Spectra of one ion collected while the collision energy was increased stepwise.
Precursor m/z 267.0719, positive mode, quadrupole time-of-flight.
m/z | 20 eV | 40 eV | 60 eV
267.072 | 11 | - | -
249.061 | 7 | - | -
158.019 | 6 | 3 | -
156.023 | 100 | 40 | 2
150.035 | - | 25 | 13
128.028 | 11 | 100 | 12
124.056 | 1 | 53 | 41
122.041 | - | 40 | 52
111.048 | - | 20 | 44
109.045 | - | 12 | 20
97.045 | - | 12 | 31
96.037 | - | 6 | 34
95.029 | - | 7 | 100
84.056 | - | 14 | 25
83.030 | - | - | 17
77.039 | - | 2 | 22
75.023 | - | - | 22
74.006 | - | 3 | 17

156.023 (C5H6N3OS+) is most intense at low collision energy but is overtaken by 95.029 (C6H4F+) at high collision energy.
adduct	[M+H]+
formula	C11H11FN4OS
name	N-(4-fluorophenyl)-2-[(4-methyl-4H-1,2,4-triazol-3-yl)sulfanyl]acetamide
smiles	Cn1cnnc1SCC(=O)Nc1ccc(F)cc1
